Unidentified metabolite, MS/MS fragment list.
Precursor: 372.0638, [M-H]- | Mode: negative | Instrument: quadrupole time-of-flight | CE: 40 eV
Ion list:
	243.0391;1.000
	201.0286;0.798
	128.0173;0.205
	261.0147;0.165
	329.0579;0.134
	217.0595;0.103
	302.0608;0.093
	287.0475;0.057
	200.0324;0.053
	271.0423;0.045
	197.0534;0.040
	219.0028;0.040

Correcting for [M-H]-, the parent compound comes out at 372.0638 + 1.0073 = 373.0711 Da.
Of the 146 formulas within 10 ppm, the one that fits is C15H14F3N3O3S (+0.7 ppm, RDBE 9).
Assigned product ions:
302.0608 C14H12N3O3S-, loss of CHF3
243.0391 C10H6F3N2O2-, loss of C5H7NOS
217.0595 C9H8F3N2O-, loss of C6H5NO2S
201.0286 C8H4F3N2O-, loss of C7H9NO2S
128.0173 C5H6NOS-, loss of C10H7F3N2O2
Each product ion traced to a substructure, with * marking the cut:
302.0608 *c1cc(NC(C)=O)ccc1NC(=O)c1csc(COC)n1
243.0391 *C(=O)Nc1ccc(NC(C)=O)cc1C(F)(F)F
217.0595 *Nc1ccc(NC(C)=O)cc1C(F)(F)F
128.0173 *c1csc(COC)n1
This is N-[4-acetamido-2-(trifluoromethyl)phenyl]-2-(methoxymethyl)-1,3-thiazole-4-carboxamide (C15H14F3N3O3S): N(C(C)=O)c1ccc(NC(=O)c2csc(COC)n2)c(C(F)(F)F)c1
